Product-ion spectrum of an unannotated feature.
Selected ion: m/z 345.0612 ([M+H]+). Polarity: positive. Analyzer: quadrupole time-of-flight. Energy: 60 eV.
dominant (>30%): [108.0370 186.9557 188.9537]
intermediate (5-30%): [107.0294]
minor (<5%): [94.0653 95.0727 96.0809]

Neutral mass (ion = [M+H]+): 345.0612 - 1.0073 = 344.0539 Da.
The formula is C14H18BrFN2O2 (+1.0 ppm, RDBE 6).
Product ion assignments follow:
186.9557 C7H5BrF+, loss of C7H14N2O2
108.0370 C7H5F+, loss of C7H14BrN2O2
107.0294 C7H4F+, loss of C7H15BrN2O2
96.0809 C6H10N+, loss of C8H9BrFNO2
Give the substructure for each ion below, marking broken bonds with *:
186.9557 *Cc1ccc(Br)cc1F
108.0370 *Cc1ccc(*)cc1F
107.0294 *Cc1ccc(*)cc1F
Best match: NC(=O)CC1(O)CCCN(Cc2ccc(Br)cc2F)C1 [C14H18BrFN2O2]
